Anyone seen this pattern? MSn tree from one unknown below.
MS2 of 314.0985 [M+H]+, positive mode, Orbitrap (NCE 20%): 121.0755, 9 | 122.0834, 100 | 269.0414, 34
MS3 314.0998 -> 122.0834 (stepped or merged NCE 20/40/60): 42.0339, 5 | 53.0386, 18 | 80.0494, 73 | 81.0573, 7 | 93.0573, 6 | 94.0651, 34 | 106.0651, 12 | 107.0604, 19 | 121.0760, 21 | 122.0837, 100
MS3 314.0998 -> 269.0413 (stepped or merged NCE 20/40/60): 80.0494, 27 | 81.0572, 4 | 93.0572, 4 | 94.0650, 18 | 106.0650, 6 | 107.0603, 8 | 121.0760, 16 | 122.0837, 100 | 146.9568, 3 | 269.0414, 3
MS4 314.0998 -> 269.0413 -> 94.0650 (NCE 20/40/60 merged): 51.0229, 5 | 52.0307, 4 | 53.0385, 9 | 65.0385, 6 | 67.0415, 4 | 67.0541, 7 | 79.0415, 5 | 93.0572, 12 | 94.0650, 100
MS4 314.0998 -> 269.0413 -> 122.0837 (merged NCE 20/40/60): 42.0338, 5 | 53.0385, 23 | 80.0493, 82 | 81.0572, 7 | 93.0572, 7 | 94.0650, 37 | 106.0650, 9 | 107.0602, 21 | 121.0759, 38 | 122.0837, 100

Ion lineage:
C13H20N3O2S2+ -(C6H10NO2S2)-> C7H10N2+
C13H20N3O2S2+ -(C2H7N)-> C11H13N2O2S2+ -(C5H5NO2S2)-> C6H8N+
C13H20N3O2S2+ -(C2H7N)-> C11H13N2O2S2+ -(C4H3O2S2)-> C7H10N2+
1. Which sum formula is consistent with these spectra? C13H19N3O2S2
2. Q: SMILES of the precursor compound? C(NS(=O)(=O)c1cccs1)C(c1cccn1C)N(C)C
